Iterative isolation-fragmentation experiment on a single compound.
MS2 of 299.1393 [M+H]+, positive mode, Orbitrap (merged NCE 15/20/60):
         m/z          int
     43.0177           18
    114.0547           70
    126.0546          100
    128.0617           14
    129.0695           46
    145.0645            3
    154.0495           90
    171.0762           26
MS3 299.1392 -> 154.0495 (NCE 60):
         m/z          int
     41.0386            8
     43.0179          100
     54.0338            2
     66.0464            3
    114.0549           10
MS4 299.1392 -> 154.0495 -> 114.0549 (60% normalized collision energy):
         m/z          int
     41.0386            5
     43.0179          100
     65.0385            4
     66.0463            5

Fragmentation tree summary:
C17H19N2O3+ -(C10H11N)-> C7H8NO3+ -(C2O)-> C5H8NO2+
What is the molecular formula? C17H18N2O3
SMILES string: C(=O)(COCc1cc(C)on1)N1C2CCC1c1ccccc12
